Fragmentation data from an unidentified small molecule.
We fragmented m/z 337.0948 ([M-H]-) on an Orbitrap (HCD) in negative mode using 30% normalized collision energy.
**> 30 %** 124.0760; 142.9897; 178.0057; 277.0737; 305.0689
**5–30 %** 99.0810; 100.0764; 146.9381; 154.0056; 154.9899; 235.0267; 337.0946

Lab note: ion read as [M-H]-, so M = 337.0948 + 1.0073 = 338.1021 Da.
Formula: C16H19ClN2O4, -3.7 ppm, RDBE 8 (one of 39 candidates at 5 ppm).
Fragment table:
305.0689 C15H14ClN2O3-, loss of methanol (CH4O)
277.0737 C14H14ClN2O2-, loss of C2H4O2
235.0267 C11H8ClN2O2-, loss of C5H10O2
178.0057 C9H5ClNO-, loss of C7H13NO3
154.0056 C7H5ClNO-, loss of C9H13NO3
124.0760 C7H10NO-, loss of C9H8ClNO3
99.0810 C6H11O-, loss of C10H7ClN2O3
We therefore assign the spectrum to COC(=O)C1=NN(C(=O)c2cccc(Cl)c2)C(O)(C(C)(C)C)C1, a compound of formula C16H19ClN2O4.
